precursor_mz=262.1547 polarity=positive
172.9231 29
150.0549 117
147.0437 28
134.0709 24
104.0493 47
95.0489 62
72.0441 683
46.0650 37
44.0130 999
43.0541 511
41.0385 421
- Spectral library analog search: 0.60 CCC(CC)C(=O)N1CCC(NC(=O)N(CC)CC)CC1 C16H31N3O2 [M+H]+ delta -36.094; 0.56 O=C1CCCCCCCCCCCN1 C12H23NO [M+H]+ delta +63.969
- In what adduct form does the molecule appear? [M+H]+
- Neutral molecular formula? C14H19N3O2
- Equivalents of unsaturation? 7
- Predicted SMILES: CCN(C(=O)NCc1noc2ccccc12)C(C)C
- Instrument: Orbitrap ID-X
- Energy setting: NCE 60%
